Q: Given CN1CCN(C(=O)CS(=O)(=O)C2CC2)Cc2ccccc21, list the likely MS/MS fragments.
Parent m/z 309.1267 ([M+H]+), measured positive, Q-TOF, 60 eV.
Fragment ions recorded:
132.081   100 C9H10N+ / 131.071   60 / 85.053   46 C4H7NO+ / 117.058   36 C8H7N+ / 130.066   31 C9H8N+ / 91.055   28 C7H7+ / 174.092   23 C11H12NO+ / 144.082   23 C10H10N+
